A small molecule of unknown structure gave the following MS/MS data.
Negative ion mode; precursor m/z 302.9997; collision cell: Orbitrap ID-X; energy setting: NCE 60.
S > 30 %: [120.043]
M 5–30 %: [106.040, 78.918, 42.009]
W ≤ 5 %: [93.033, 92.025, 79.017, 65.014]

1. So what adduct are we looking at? [M-H]-
2. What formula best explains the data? C11H9BrN6
3. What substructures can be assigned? benzene ring, pyrazole, aryl bromide
4. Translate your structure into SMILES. Cc1[nH]ncc1-c1nnnn1-c1ccc(Br)cc1
5. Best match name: 1-(4-bromophenyl)-5-(3-methyl-1H-pyrazol-4-yl)-1H-tetraazole
